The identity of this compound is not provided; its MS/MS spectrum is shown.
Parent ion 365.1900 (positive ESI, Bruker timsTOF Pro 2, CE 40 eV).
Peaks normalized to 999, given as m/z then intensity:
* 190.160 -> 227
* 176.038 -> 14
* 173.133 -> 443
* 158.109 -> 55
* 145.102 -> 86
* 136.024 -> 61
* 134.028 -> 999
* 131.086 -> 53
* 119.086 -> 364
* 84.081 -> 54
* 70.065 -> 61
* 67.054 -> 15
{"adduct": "[M+H]+", "precursor_ion": "C19H29N2O3S+", "diagnostic_ions": "84.081 = tetrahydropyridinium (piperidine type)", "formula": "C19H28N2O3S", "rdbe": "7", "smiles": "Cc1cccc(C2CCCCN2C(=O)CCN2CCCS2(=O)=O)c1C"}
